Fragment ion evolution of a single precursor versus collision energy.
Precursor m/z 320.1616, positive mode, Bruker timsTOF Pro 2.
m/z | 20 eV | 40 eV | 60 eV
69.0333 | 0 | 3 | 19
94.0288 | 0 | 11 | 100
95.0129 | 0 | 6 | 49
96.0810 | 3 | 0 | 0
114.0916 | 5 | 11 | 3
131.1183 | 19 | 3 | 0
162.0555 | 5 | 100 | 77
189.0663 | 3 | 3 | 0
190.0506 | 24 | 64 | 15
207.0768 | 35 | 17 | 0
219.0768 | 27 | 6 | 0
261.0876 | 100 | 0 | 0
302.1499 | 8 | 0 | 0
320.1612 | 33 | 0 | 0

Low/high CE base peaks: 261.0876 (C13H13N2O4+) / 94.0288 (C5H4NO+).
Name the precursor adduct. [M+H]+. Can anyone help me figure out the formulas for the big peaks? 261.0876 C13H13N2O4+, 219.0768 C11H11N2O3+, 207.0768 C10H11N2O3+, 190.0506 C10H8NO3+, 162.0555 C9H8NO2+, 131.1183 C6H15N2O+, 114.0916 C6H12NO+, 95.0129 C5H3O2+. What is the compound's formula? C16H21N3O4. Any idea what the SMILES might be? CCCNC(=O)CCNC(=O)Cc1nc(-c2ccco2)oc1C.
